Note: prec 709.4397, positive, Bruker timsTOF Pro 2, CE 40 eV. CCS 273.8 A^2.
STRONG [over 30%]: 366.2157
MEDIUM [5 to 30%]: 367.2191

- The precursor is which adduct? [2M+Na]+
- MolecularFormula: C20H29N3O2
- Which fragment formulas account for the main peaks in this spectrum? 366.2157 C20H29N3NaO2+
